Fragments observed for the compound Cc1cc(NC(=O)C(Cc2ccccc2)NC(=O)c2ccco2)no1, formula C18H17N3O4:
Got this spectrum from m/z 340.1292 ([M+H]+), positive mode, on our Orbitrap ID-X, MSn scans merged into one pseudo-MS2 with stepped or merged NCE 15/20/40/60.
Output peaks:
95.013 <1.00> | 99.055 <0.03> | 105.034 <0.02> | 143.086 <0.02> | 146.060 <0.04> | 171.081 <0.06> | 214.086 <0.62> | 242.081 <0.13>
